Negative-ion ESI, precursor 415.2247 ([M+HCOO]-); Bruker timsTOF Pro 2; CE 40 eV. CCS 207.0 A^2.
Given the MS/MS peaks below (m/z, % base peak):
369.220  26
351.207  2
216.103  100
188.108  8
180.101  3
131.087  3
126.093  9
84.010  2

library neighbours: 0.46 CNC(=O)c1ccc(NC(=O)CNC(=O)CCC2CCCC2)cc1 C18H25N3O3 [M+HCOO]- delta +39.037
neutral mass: 370.2256
formula: C22H30N2O3
rdbe: 9
smiles: C(CC(=O)NC1CN(C(=O)c2cccc3c2CCCC3)CC1O)C1CCC1
